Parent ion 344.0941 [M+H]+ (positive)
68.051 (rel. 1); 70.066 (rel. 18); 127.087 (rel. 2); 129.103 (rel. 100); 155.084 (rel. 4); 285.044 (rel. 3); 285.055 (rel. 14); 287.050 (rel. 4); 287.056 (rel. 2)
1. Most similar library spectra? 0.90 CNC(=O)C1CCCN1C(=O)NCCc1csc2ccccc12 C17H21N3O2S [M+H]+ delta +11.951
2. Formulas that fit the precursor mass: C7H18F4N5O2PS (+3.9 ppm), C15H19Cl2N3O2 (+4.1 ppm), C12H15FN5O4P (+6.6 ppm); 83 CHNOPSFCl formulas within 10 ppm
3. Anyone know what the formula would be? C15H19Cl2N3O2
4. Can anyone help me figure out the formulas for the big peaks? 285.055 C13H15Cl2N2O+, 129.103 C6H13N2O+, 70.066 C4H8N+
5. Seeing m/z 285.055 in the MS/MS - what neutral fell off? C2H5NO
6. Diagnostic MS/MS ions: 70.066 = pyrrolinium (proline/pyrrolidine immonium)
7. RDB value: 7
8. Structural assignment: CNC(=O)C1CCCN1C(=O)NCCc1cc(Cl)cc(Cl)c1
9. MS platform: Bruker timsTOF Pro 2
10. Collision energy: 20 eV
11. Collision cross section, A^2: 172.8
